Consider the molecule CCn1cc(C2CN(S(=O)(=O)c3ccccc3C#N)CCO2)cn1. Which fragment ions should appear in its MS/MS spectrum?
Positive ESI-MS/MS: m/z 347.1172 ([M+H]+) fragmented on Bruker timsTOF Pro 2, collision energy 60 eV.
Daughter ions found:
```text
"95.061","52" "C5H7N2+"
"97.040","38" "C4H5N2O+"
"102.034","41" "C7H4N+"
"107.061","28" "C6H7N2+"
"120.056","33" "C6H6N3+"
"123.092","53" "C7H11N2+"
"125.072","100" "C6H9N2O+"
"150.103","67" "C8H12N3+"
```
